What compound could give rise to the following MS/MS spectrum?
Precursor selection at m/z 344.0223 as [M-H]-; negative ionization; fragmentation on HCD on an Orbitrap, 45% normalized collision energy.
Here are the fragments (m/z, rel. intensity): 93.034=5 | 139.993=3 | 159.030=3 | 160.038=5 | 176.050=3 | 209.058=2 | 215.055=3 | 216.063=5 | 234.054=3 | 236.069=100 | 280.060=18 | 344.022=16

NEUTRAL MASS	345.0283
PRECURSOR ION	C14H9F3NO4S-
FRAGMENTS	160.038 C7H5F3N-, 93.034 C6H5O-
FORMULA	C14H10F3NO4S
RDBE	9
GROUPS	carboxylic acid; aniline nitrogen; sulfonamide; benzene ring; trifluoromethyl
SMILES	O=C(O)c1ccc(S(=O)(=O)Nc2cccc(C(F)(F)F)c2)cc1
